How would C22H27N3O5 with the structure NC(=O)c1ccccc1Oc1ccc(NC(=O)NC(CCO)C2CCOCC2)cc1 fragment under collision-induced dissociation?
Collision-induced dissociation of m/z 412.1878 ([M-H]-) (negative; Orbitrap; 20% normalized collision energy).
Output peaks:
<peaks>
m/z = 41.9981; intensity = 113
m/z = 44.0137; intensity = 23
m/z = 139.0758; intensity = 391
m/z = 140.0710; intensity = 145
m/z = 184.0971; intensity = 845
m/z = 227.0818; intensity = 1000
m/z = 412.1876; intensity = 105
</peaks>
